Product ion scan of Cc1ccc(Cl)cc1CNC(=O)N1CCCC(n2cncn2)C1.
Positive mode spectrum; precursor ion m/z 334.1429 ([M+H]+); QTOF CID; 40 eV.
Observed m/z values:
strong (>30%): 84.081
medium (5-30%): 139.031 179.093
weak (<5%): 110.060
Ion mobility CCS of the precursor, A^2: 168.8
